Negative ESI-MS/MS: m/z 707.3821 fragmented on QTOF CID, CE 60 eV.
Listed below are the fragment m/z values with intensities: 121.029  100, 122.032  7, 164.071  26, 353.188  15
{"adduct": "[2M-H]-", "formula": "C21H26N2O3", "precursor_ion": "C42H51N4O6-", "fragments": "353.188 C21H25N2O3-, 164.071 C9H10NO2-, 121.029 C7H5O2-", "rdbe": "10", "smiles": "CC(C)(CNC(=O)N1CCOc2cc(O)ccc2C1)Cc1ccccc1"}
